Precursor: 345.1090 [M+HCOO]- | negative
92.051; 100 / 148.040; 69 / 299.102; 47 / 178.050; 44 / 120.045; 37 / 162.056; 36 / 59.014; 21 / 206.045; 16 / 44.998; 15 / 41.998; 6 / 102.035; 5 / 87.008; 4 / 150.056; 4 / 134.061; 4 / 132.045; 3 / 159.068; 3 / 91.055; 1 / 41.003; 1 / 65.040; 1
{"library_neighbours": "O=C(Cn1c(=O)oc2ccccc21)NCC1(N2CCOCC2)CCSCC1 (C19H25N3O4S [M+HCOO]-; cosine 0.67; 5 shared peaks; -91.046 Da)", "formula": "C16H16N2O4", "fragments": "299.102 C16H15N2O4-, 178.050 C9H8NO3-, 148.040 C8H6NO2-, 120.045 C7H6NO-, 92.051 C6H6N-", "diagnostic_ions": "41.998 = cyanate", "rdbe": "10", "class": "Benzenoids / Benzene and substituted derivatives", "name": "2,3-dihydroxy-N,N'-diphenylbutanediamide", "smiles": "O=C(Nc1ccccc1)C(O)C(O)C(=O)Nc1ccccc1", "instrument": "Orbitrap ID-X, MSn scans merged into one pseudo-MS2", "collision_energy": "merged NCE 20/40/45/60"}
